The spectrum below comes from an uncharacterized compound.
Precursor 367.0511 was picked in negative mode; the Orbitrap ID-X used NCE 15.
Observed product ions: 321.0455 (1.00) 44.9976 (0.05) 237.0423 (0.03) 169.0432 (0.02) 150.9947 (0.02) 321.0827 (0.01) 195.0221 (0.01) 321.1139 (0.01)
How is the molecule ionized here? [M+HCOO]-
Anyone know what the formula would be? C15H15ClN2O2S
Which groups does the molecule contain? amide; benzene ring; thiophene; aryl chloride
Structural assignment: c1cc(Cl)ccc1CC(=O)NCCNC(=O)c1cccs1
